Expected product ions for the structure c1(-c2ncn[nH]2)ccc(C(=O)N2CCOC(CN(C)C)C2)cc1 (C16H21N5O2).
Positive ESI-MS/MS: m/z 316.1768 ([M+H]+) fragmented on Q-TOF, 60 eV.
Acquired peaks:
LARGE (over 30%): m/z 117.0457 / 144.0566 [C8H6N3+]
MEDIUM (5 to 30%): m/z 90.0345 [C6H4N+] / 102.0349 [C7H4N+] / 135.0561 [C7H7N2O+] / 172.0520 [C9H6N3O+]
SMALL (up to 5%): m/z 84.0816 [C5H10N+] / 89.0391 [C7H5+] / 92.0508 [C6H6N+] / 93.0579 [C6H7N+] / 116.0502 [C8H6N+]
